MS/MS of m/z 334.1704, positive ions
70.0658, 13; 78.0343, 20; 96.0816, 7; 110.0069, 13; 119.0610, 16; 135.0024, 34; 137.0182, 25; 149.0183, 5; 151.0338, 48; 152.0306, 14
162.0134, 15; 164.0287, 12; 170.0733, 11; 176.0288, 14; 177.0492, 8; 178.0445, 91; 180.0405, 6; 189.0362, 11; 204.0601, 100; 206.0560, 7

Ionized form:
[M+H]+
Possible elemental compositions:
C10H22F3N5O4 (+2.2 ppm), C16H23N5OS (+2.4 ppm), C15H25ClFN3O2 (+3.6 ppm), C18H21F2N3O (-6.4 ppm), C20H25ClFN (-8.5 ppm); 34 CHNOPSFCl formulas within 10 ppm
What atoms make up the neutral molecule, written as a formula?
C16H23N5OS
Which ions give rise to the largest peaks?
204.0601 C10H10N3S+, 178.0445 C8H8N3S+, 135.0024 C6H3N2S+
Key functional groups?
amide, tertiary amine, pyridine, piperazine, thiazole
Write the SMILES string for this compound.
c1ccc2nc(N3CCN(C(C)C(=O)NC(C)C)CC3)sc2n1
Instrument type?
Bruker timsTOF Pro 2
Collision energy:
60 eV
CCS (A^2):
186.5
